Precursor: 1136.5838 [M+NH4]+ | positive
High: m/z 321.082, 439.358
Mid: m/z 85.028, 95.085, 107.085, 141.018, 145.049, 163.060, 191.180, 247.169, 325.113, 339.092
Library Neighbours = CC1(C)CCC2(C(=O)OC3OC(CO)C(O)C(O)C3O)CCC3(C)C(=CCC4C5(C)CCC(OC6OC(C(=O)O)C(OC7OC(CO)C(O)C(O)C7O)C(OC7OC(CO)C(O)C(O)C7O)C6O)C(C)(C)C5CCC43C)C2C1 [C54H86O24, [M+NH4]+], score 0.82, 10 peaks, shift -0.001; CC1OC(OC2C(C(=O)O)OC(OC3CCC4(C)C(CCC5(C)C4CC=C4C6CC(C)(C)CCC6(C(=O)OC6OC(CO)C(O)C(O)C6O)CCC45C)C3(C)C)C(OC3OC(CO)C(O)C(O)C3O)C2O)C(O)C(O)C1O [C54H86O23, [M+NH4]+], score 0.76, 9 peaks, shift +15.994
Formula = C54H86O24
Class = Prenol lipids / Terpene glycosides
Np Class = Terpenoids > Triterpenoids
Groups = carboxylic acid; ester; alcohol; glycoside
Smiles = C1(CO)OC(OC2C(C(=O)O)OC(OC3CCC4(C)C(CCC5(C)C4CC=C4C6CC(C)(C)CCC6(C(=O)OC6OC(CO)C(O)C(O)C6O)CCC45C)C3(C)C)C(OC3OC(CO)C(O)C(O)C3O)C2O)C(O)C(O)C1O
Reported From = Polyscias fruticosa
Instrument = Orbitrap ID-X
Collision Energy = stepped or merged NCE 15/20/60
